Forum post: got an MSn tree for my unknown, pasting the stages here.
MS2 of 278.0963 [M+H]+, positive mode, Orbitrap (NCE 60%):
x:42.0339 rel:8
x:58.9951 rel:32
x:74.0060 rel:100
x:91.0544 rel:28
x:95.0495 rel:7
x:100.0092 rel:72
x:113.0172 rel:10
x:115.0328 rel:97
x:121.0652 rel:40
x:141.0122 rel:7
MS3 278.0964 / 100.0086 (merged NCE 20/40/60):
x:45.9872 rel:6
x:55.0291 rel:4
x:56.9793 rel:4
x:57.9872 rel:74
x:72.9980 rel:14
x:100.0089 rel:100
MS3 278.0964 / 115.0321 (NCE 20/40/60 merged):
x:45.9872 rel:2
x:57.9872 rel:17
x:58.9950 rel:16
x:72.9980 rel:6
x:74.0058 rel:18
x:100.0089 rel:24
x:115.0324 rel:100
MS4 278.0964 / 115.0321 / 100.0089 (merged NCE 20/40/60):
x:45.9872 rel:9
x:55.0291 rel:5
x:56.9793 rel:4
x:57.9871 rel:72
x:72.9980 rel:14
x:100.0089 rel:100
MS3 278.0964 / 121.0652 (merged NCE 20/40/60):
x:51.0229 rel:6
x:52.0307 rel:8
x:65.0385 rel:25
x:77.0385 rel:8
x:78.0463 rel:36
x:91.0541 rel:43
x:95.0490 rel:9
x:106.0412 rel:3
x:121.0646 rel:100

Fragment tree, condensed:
C13H16N3O2S+, minus C10H12NO2 gives C3H4N2S+
C13H16N3O2S+, minus C9H9NO2 gives C4H7N2S+, minus CH3 gives C3H4N2S+
C13H16N3O2S+, minus C5H7N3OS gives C8H9O+
State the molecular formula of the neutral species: C13H15N3O2S. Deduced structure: CNc1ncc(C(=O)NCc2cccc(OC)c2)s1.
